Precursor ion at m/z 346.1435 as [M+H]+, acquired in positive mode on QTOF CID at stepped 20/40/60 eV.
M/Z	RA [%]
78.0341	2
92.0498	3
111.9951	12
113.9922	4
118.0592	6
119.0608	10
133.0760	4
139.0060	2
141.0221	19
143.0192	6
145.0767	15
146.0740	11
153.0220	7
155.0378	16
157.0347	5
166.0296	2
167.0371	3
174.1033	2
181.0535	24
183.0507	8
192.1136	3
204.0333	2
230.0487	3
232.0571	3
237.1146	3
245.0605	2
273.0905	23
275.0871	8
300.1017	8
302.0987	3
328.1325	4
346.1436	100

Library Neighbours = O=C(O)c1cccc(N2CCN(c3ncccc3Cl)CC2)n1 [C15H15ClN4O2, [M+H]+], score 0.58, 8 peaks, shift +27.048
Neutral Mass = 345.1356
Formula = C17H20ClN5O
Precursor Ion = C17H21ClN5O+
Fragments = 273.0905 C14H14ClN4+, 181.0535 C9H10ClN2+, 141.0221 C6H6ClN2+
Rdbe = 10
Smiles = CCNC(=O)c1cc(N2CCN(c3ccc(Cl)cn3)CC2)ccn1
